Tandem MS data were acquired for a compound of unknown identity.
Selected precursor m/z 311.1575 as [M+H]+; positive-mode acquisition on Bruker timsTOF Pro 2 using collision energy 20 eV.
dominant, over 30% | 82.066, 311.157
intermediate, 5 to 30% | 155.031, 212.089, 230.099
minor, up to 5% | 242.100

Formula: C16H20F2N2O2
Groups: amide; secondary amine; benzene ring; morpholine; pyrrolidine; aryl fluoride
Smiles: Cc1cc(F)c(C(=O)N2CC(C)OC3(CCNC3)C2)cc1F
